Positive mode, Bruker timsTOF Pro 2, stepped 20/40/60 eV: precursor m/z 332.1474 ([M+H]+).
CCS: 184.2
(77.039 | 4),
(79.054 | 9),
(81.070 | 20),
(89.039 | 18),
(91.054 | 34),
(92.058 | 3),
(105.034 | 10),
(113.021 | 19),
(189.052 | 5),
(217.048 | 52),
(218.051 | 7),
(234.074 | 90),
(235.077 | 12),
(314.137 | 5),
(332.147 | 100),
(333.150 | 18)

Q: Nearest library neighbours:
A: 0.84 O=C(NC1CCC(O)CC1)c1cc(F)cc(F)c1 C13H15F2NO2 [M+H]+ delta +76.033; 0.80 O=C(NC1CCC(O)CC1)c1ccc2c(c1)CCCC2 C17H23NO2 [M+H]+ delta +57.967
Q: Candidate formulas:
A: C16H20F3NO3 (+1.8 ppm), C22H21NS (+2.0 ppm), C14H25N3O2S2 (+3.9 ppm); 49 CHNOPSFCl formulas within 10 ppm
Q: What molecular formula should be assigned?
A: C16H20F3NO3
Q: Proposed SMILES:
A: O=C(NC1CCC(O)CC1)c1ccc(COCC(F)(F)F)cc1
Q: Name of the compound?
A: N-(4-hydroxycyclohexyl)-4-[(2,2,2-trifluoroethoxy)methyl]benzamide
